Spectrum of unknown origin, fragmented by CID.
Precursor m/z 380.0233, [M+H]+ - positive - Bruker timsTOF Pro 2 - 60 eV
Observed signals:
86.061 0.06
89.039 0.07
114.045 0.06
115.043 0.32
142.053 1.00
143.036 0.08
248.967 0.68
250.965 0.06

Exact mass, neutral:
379.0168
Precursor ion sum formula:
C15H15BrN3O4+
The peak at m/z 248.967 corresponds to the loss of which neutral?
C5H9NO3
Which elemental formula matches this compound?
C15H14BrN3O4
Sum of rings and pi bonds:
10
Which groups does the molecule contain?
carboxylic acid, amide, benzene ring, morpholine, pyrazole, aryl bromide
Deduced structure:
O=C(O)C1CN(C(=O)c2ccn(-c3cccc(Br)c3)n2)CCO1
